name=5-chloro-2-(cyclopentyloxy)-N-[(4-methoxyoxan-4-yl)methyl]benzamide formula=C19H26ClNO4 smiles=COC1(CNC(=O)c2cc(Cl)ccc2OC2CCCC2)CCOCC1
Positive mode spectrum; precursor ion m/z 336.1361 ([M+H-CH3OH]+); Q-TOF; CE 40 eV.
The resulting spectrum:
peaks = {205.041: 5, 172.016: 15, 154.990: 100, 126.995: 5, 114.092: 49, 97.065: 98, 96.081: 29, 84.081: 28, 79.054: 10, 69.070: 8}
